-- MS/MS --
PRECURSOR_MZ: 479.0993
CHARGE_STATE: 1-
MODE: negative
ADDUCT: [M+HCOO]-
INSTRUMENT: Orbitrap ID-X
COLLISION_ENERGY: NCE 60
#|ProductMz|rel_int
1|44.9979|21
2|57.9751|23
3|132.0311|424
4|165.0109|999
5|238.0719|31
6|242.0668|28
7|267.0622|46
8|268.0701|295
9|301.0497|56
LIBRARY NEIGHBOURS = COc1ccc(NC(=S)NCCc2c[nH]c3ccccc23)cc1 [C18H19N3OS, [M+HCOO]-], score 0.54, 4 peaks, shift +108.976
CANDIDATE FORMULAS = C19H21F3O6S (0.0 ppm), C16H24FN4O3PS2 (-0.1 ppm), C17H18N6O6S (+0.6 ppm), C11H23ClF4N4O5S (-0.7 ppm); 145 CHNOPSFCl formulas within 5 ppm
FORMULA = C17H18N6O6S
SMILES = Nc1nc(SCc2ccc([N+](=O)[O-])cc2)c2ncn(C3OC(CO)C(O)C3O)c2n1
NAME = NBTGR
